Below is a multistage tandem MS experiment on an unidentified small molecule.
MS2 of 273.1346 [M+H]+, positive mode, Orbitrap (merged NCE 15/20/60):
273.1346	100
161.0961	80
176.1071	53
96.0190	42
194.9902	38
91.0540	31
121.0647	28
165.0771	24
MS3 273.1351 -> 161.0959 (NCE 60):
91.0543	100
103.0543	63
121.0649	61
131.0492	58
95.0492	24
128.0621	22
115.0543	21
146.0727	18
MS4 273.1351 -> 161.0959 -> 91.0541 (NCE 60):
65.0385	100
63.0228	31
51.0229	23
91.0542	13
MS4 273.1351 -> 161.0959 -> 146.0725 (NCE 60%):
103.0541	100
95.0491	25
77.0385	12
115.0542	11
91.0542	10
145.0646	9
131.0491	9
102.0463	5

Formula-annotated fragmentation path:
C14H17N4O2+ -(C3H4N4O)-> C11H13O+ -(C4H6O)-> C7H7+
C14H17N4O2+ -(C3H4N4O)-> C11H13O+ -(CH3)-> C10H10O+
Question: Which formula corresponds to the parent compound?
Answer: C14H16N4O2
Question: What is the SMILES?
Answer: C1CC(c2ccc(OC)cc2)CN1C(=O)c1cn[nH]n1
